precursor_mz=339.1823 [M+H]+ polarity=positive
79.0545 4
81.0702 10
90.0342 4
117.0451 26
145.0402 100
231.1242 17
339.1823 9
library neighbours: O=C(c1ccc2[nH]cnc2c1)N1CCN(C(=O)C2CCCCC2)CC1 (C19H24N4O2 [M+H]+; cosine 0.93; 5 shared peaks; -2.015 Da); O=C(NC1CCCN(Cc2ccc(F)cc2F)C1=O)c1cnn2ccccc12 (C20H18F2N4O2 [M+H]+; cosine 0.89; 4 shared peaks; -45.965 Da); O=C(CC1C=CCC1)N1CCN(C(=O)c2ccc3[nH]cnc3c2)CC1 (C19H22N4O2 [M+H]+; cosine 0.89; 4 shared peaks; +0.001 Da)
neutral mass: 338.1743
candidate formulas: C13H28Cl2N6 (-0.7 ppm), C19H22N4O2 (+2.2 ppm), C18H26O6 (+6.2 ppm), C24H22N2 (-9.7 ppm); 38 CHNOPSFCl formulas within 10 ppm
formula: C19H22N4O2
fragments: 231.1242 C12H15N4O+, 145.0402 C8H5N2O+, 117.0451 C7H5N2+, 81.0702 C6H9+, 79.0545 C6H7+
rdbe: 11
smiles: O=C(c1ccc2[nH]cnc2c1)N1CCN(C(=O)C2CC=CCC2)CC1
name: 5-[4-(cyclohex-3-ene-1-carbonyl)piperazine-1-carbonyl]-1H-1,3-benzodiazole
instrument: Bruker timsTOF Pro 2
collision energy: stepped 20/40/60 eV
ccs: 189.2
